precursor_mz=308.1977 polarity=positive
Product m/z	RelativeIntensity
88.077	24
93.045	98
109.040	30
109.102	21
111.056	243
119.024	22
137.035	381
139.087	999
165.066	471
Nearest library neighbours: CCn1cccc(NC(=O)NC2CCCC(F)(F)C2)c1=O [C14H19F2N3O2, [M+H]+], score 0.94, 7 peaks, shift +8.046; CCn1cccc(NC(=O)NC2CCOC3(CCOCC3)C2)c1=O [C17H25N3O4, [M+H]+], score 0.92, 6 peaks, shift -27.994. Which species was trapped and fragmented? [M+H]+. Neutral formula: C16H25N3O3. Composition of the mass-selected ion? C16H26N3O3+. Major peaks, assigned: 165.066 C8H9N2O2+, 139.087 C7H11N2O+, 137.035 C6H5N2O2+, 111.056 C5H7N2O+, 93.045 C5H5N2+. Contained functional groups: urea; pyridine. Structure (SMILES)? CCn1cccc(NC(=O)NC2CC(C)(C)OC2(C)C)c1=O. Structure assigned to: 1-(1-ethyl-2-oxo-1,2-dihydropyridin-3-yl)-3-(2,2,5,5-tetramethyloxolan-3-yl)urea. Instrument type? Bruker timsTOF Pro 2. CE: 40 eV. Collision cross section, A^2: 179.3.
